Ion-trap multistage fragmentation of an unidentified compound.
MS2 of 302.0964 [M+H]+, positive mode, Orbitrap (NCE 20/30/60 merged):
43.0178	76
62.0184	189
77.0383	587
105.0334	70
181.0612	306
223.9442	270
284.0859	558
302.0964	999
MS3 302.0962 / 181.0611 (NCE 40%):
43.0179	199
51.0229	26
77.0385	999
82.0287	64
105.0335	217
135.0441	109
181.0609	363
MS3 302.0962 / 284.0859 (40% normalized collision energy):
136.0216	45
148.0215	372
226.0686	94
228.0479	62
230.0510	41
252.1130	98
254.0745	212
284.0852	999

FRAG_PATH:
C15H16N3O2S+, minus H2O gives C15H14N3OS+
{"formula": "C15H15N3O2S", "smiles": "CSc1ccccc1NC(=O)c1cc2c(nn1)CCOC2"}
